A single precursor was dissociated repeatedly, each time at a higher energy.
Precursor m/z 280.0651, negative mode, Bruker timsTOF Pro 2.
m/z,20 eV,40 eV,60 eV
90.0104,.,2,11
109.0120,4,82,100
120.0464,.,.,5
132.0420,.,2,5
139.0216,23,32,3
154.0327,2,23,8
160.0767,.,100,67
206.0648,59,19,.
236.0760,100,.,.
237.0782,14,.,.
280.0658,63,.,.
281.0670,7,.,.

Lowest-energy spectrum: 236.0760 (C12H14NO2S-) on top. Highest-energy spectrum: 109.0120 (C6H5S-) on top.
1. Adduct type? [M-H]-
2. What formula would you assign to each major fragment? 236.0760 C12H14NO2S-; 206.0648 C11H12NOS-; 154.0327 C7H8NOS-; 139.0216 C7H7OS-; 109.0120 C6H5S-
3. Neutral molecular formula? C13H15NO4S
4. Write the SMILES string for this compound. O=C(O)C1CCCN1C(=O)c1cc2c(s1)CCOC2
